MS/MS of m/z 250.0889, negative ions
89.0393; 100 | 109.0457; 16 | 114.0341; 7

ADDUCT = [M-H]-
FORMULA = C13H14FNO3
GROUPS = carboxylic acid, amide, benzene ring, pyrrolidine, aryl fluoride
SMILES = Cc1ccc(C(=O)N2CCC(C(=O)O)C2)cc1F
INSTRUMENT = Bruker timsTOF Pro 2
COLLISION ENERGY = 60 eV
CCS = 225.2
